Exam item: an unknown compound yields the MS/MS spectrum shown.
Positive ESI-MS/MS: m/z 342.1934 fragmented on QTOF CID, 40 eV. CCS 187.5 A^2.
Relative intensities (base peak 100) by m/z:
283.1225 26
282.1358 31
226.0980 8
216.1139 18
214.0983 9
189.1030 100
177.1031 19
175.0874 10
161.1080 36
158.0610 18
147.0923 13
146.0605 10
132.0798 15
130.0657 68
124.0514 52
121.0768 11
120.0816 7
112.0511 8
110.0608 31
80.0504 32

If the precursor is [M+H]+, then M = 342.1934 - 1.0073 = 341.1861 Da.
Within 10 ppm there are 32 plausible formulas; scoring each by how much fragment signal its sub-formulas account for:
C15H24FN5O3 -0.6 ppm, 81%
C16H28N3O3P -2.1 ppm, 81%
C18H23N5O2 +2.8 ppm, 92%
C15H27N5O2S -7.1 ppm, 81%
Highest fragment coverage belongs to C18H23N5O2, which deviates by +2.8 ppm and has RDBE 10.
Formulas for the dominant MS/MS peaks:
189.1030 C11H13N2O+, loss of C7H11N3O
161.1080 C10H13N2+, loss of C8H11N3O2
130.0657 C9H8N+, loss of C9H16N4O2
124.0514 C5H6N3O+, loss of C13H18N2O
80.0504 C5H6N+, loss of C13H18N4O2
Which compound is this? (4S,5R)-1-methyl-4-({[3-(propan-2-yloxy)pyrazin-2-yl]amino}methyl)-5-(pyridin-4-yl)pyrrolidin-2-one, C18H23N5O2, SMILES CC(C)Oc1nccnc1NCC1CC(=O)N(C)C1c1ccncc1.
